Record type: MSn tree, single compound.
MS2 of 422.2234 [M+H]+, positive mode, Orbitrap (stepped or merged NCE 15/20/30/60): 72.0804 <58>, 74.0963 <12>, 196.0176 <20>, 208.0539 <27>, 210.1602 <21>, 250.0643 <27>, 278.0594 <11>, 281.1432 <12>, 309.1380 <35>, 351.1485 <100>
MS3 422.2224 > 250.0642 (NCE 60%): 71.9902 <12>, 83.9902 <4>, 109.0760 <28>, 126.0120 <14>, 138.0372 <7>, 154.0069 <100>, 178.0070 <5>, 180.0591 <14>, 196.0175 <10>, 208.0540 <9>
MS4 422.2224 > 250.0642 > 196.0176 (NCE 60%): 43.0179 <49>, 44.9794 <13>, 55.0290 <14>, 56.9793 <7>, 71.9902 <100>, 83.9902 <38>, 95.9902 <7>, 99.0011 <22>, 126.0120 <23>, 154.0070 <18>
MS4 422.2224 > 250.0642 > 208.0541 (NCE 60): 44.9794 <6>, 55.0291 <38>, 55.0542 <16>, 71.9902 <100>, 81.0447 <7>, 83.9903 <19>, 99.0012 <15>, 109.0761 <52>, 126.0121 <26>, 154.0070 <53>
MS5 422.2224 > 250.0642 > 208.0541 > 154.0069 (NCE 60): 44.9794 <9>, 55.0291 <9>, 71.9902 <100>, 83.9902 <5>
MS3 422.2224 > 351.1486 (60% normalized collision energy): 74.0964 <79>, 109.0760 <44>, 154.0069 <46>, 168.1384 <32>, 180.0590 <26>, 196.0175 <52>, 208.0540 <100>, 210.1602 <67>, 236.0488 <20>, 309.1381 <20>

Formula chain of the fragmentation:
C20H32N5O3S+ -(C9H20N2O)-> C11H12N3O2S+ -(C4H6)-> C7H6N3O2S+
C20H32N5O3S+ -(C9H20N2O)-> C11H12N3O2S+ -(C2H2O)-> C9H10N3OS+ -(C4H6)-> C5H4N3OS+
C20H32N5O3S+ -(C4H9N)-> C16H23N4O3S+
formula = C20H31N5O3S
class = Organonitrogen compounds / N-arylamides
smiles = CCCCNC(=O)C1CCN(c2nc(NC(C)=O)c(C(=O)N3CCCC3)s2)CC1
name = N-BUTYL-1-[4-ACETAMIDO-5-(PYRROLIDINE-1-CARBONYL)-1,3-THIAZOL-2-YL]PIPERIDINE-4-CARBOXAMIDE
